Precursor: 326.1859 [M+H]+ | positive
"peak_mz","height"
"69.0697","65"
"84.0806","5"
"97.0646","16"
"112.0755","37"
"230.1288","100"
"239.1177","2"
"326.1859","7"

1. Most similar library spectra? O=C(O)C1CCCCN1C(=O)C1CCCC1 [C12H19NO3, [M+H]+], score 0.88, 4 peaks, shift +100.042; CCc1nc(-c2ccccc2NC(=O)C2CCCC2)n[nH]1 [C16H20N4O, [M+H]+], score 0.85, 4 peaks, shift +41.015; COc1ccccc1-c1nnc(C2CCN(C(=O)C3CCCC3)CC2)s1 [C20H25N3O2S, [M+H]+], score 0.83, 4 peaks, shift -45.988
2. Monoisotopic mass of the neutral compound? 325.1790
3. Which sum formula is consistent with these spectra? C19H23N3O2
4. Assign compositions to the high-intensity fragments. 230.1288 C13H16N3O+; 112.0755 C6H10NO+; 97.0646 C6H9O+; 84.0806 C5H10N+; 69.0697 C5H9+
5. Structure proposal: O=C(C1CCCC1)N1CCC(c2noc(-c3ccccc3)n2)CC1
6. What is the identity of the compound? 1-CYCLOPENTANECARBONYL-4-(5-PHENYL-1,2,4-OXADIAZOL-3-YL)PIPERIDINE
7. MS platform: Orbitrap ID-X
8. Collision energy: 30% (normalized)
